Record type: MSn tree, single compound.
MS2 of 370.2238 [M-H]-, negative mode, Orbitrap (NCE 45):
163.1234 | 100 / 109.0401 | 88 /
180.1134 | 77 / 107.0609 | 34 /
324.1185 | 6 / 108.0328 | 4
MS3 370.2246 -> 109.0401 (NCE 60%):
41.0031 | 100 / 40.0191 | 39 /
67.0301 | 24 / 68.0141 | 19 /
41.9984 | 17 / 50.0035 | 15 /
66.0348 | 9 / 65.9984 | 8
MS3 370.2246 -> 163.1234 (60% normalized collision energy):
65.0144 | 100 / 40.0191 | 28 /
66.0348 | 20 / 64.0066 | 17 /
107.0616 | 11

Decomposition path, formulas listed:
C20H28N5O2- -(C15H23N3O)-> C5H5N2O-
C20H28N5O2- -(C10H13N3O2)-> C10H15N2-
Top-ranked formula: C20H29N5O2. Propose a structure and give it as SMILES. CCC(C)n1ncc(C(=O)Nc2ccnc(OCCN(C)C)c2)c1C1CC1.
